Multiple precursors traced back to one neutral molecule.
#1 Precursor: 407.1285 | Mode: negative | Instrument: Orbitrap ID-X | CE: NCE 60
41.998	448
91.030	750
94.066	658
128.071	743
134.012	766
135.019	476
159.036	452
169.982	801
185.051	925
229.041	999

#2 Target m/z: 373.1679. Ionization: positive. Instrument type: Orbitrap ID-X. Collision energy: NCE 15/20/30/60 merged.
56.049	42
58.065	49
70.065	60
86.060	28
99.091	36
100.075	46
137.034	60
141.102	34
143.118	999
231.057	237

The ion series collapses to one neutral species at 372.1591 from 407.1285 as [M+Cl]-, 372.1606 from 373.1679 as [M+H]+.
1. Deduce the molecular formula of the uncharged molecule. C19H21FN4O3
2. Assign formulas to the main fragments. from the [M+Cl]- precursor, 185.051 C11H6FN2-; 135.019 C6H3N2O2-; 94.066 C6H8N-; 91.030 C5H3N2-; 41.998 CNO-
3. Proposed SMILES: O=C(Nc1ccc(Oc2ccc(F)cc2)nc1)N1CCN2CCOCC2C1
